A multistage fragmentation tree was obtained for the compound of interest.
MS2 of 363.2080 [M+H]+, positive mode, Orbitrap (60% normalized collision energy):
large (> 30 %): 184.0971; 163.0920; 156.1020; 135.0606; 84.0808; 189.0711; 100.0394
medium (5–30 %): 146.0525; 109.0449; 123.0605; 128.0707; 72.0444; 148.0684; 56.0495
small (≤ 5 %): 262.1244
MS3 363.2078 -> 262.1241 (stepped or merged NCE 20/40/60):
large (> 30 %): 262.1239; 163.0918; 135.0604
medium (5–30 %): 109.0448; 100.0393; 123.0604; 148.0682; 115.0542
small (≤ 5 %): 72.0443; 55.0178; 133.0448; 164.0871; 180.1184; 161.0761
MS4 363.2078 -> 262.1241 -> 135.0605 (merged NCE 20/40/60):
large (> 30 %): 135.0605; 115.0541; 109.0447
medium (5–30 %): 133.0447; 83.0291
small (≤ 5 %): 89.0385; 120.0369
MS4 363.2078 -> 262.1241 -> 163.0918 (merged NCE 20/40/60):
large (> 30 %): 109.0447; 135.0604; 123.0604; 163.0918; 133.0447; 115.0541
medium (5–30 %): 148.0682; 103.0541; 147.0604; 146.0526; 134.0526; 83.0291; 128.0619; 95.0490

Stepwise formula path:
C20H28FN2O3+ -(C5H11NO)-> C15H17FNO2+ -(C6H9NO2)-> C9H8F+
C20H28FN2O3+ -(C5H11NO)-> C15H17FNO2+ -(C4H5NO2)-> C11H12F+
{"formula": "C20H27FN2O3", "smiles": "CC1Cc2cc(F)ccc2C(C)N1C(=O)CCC(=O)N1CCC(O)CC1"}
